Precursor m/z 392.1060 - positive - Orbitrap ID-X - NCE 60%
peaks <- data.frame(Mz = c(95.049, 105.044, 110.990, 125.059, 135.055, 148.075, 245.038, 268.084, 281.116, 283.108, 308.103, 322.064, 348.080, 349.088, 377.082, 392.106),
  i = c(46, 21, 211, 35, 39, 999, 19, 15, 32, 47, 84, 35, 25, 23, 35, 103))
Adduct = [M+H]+
Formula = C21H17N3O3S
Smiles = COc1ccc(-n2c(C)nc3ccc(NC(=O)c4cccs4)cc3c2=O)cc1
